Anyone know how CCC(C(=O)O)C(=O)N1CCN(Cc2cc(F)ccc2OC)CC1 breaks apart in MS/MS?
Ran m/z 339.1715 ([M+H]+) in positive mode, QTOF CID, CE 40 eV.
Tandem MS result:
83.0292 ... 4; 109.0452 ... 64; 111.0608 ... 14
139.0558 ... 100; 225.1399 ... 9
Ion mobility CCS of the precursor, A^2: 178.0
